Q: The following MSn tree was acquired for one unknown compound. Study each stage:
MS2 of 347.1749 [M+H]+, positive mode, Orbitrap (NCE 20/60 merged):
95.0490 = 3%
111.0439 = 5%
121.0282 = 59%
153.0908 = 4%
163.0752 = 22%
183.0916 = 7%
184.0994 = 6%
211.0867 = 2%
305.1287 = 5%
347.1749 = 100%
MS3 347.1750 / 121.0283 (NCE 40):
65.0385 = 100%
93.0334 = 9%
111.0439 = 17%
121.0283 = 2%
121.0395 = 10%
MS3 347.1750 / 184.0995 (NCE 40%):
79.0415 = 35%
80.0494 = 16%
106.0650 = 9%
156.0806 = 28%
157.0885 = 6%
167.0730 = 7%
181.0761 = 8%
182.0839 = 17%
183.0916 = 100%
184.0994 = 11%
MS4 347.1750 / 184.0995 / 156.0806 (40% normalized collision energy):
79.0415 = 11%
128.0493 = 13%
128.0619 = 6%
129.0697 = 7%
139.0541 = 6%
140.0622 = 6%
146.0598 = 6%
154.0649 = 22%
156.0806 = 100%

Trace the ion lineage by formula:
C22H23N2O2+, minus C15H18N2 gives C7H5O2+
C22H23N2O2+, minus C10H11O2 gives C12H12N2+, minus CH2N gives C11H10N+
Molecular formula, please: C22H22N2O2. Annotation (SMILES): CCCOc1cccc(C(=O)Nc2ccc(Cc3ccncc3)cc2)c1.
